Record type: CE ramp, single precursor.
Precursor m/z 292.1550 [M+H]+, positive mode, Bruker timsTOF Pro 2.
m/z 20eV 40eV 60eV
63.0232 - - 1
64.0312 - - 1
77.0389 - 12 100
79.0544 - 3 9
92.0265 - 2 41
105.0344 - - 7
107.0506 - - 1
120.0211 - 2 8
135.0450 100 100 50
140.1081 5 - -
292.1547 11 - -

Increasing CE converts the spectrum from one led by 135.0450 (C8H7O2+) to one led by 77.0389 (C6H5+).
1. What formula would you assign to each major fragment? 135.0450 C8H7O2+, 92.0265 C6H4O+, 77.0389 C6H5+
2. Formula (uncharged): C16H21NO4
3. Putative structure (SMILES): COc1ccccc1C(=O)N1CCCCC1CCC(=O)O
